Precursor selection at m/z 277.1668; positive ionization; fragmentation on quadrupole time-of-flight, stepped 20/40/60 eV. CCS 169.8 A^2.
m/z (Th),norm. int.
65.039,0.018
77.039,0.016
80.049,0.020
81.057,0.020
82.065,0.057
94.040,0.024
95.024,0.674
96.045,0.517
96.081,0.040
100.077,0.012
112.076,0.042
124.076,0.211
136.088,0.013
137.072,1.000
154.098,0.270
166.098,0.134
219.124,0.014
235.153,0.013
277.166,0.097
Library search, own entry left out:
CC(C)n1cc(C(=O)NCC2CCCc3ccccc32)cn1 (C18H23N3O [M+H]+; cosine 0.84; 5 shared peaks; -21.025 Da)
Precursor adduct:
[M+H]+
Mass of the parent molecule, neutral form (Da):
276.1586
Molecular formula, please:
C14H20N4O2
Fragment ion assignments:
166.098 C8H12N3O+, 154.098 C7H12N3O+, 137.072 C7H9N2O+, 124.076 C7H10NO+, 112.076 C6H10NO+, 96.045 C5H6NO+, 95.024 C4H3N2O+, 82.065 C5H8N+
Resolved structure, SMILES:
CCc1noc(C)c1CNC(=O)c1ccn(C(C)C)n1
